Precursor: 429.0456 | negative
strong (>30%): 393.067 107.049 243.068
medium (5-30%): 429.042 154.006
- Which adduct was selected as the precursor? [M+Cl]-
- What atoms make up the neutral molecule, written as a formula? C18H19ClN2O4S
- Key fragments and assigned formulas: 393.067 C18H18ClN2O4S-, 243.068 C14H12ClN2-, 154.006 C7H5ClNO-
- Tentative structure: Cc1cccc(OCC(=O)Nc2ccc(Cl)c(N3CCCS3(=O)=O)c2)c1
- Which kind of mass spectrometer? Orbitrap ID-X
- CE: NCE 15/20/60 merged
